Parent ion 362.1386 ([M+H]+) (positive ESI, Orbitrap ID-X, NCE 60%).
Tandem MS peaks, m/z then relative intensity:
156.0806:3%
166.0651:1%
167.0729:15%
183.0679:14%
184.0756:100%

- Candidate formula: C22H19NO4
- In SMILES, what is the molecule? CC(=O)Oc1ccc(C(c2ccc(OC(C)=O)cc2)c2ccccn2)cc1
- What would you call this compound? bisacodyl
